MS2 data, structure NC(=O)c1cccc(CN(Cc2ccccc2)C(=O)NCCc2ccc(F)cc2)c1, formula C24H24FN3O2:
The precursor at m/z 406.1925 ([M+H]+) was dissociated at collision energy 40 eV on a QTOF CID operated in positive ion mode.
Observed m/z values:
# major (above 30% of base peak)
91.0544 [C7H7+]
# moderate (5-30%)
119.0496 [C8H7O+],134.0607
Collision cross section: 190.0
